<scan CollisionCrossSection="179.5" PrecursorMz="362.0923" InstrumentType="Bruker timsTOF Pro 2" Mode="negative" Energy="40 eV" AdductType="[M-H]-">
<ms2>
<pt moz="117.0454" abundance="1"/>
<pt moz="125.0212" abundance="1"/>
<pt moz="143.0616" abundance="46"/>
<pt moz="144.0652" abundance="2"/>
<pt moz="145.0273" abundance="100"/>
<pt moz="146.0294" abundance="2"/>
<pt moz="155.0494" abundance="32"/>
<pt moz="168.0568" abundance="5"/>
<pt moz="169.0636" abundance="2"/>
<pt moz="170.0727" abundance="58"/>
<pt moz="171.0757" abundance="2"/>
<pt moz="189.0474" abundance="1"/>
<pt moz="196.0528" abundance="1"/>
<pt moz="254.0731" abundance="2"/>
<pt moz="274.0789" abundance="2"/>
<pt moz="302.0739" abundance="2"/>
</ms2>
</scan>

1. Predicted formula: C18H13F4N3O
2. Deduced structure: Cc1cc(NC(=O)c2ccccc2C(F)(F)F)n(-c2ccccc2F)n1
